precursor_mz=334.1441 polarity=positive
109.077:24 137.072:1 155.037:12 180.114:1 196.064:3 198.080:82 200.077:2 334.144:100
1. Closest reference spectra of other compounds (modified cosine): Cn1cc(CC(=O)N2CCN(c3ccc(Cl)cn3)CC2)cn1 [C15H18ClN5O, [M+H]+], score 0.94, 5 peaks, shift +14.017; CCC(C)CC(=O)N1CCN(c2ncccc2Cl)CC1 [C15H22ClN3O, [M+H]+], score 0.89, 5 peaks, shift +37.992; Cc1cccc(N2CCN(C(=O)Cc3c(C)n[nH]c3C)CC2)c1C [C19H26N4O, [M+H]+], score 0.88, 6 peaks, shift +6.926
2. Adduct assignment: [M+H]+
3. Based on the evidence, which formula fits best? C16H20ClN5O
4. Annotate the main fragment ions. 198.080 C9H13ClN3+, 155.037 C7H8ClN2+, 109.077 C6H9N2+
5. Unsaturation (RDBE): 9
6. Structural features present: amide, pyridine, piperazine, pyrazole, aryl chloride
7. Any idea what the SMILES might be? Cc1n[nH]c(C)c1CC(=O)N1CCN(c2ncccc2Cl)CC1
8. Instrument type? Bruker timsTOF Pro 2
9. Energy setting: 20 eV
10. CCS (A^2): 185.9
